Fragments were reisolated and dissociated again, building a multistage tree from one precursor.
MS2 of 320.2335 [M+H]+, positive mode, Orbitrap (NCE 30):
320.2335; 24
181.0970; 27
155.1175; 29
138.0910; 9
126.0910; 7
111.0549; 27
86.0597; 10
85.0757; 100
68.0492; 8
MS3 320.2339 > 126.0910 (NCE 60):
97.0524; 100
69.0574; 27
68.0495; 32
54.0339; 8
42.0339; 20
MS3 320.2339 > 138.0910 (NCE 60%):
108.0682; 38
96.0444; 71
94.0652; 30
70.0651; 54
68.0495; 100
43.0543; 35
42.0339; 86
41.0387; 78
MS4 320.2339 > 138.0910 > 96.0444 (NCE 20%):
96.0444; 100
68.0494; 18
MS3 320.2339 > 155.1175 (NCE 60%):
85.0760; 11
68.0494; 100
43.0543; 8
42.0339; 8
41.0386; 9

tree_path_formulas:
C18H30N3O2+ -(C11H18N2O)-> C7H12NO+
C18H30N3O2+ -(C10H18N2O)-> C8H12NO+ -(C3H6)-> C5H6NO+
C18H30N3O2+ -(C10H15NO)-> C8H15N2O+
Question: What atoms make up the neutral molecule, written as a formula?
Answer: C18H29N3O2
Question: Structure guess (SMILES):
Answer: CCCc1nc(C)c(CNC(=O)NC2CC2C2CCCCC2)o1
Question: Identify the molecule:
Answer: 3-[(1R,2S)-2-cyclohexylcyclopropyl]-1-[(4-methyl-2-propyl-1,3-oxazol-5-yl)methyl]urea
